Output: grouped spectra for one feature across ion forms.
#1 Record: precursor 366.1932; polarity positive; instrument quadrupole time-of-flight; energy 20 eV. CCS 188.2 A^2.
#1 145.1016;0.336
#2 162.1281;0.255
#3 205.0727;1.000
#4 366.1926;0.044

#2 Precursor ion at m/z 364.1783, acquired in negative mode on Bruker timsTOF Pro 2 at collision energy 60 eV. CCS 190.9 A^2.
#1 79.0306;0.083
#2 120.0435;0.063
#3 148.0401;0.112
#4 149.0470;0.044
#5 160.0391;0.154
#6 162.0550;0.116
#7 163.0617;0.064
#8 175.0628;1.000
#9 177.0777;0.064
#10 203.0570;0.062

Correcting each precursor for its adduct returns 365.1859 from 366.1932 as [M+H]+, 365.1856 from 364.1783 as [M-H]-.
What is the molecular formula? C20H23N5O2. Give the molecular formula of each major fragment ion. from the [M+H]+ precursor, 205.0727 C9H9N4O2+; 162.1281 C11H16N+; 145.1016 C11H13+. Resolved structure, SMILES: C(CC(=O)NCC1CCCc2ccccc21)c1nc2c(cnn2C)c(=O)[nH]1.
